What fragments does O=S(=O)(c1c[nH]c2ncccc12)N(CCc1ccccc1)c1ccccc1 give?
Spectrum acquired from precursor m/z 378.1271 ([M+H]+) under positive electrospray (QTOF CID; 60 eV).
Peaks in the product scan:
133.040 85
118.053 999
117.045 38
106.066 316
91.042 171
79.055 26
78.039 21
77.039 49
Ion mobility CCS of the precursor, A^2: 187.1
